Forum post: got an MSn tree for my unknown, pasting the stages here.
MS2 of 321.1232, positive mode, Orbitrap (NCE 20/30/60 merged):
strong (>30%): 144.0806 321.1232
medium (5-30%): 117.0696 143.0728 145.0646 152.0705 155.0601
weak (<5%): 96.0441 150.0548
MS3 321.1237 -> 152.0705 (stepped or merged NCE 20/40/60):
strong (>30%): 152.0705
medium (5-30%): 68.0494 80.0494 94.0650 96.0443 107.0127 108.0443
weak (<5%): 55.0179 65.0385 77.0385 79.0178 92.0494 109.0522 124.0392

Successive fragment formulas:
C19H17N2O3+ -(C11H7NO)-> C8H10NO2+
{"adduct": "[M+H]+", "formula": "C19H16N2O3", "smiles": "O=C(Nc1ccc2c(c1)OCCO2)Nc1cccc2ccccc12"}
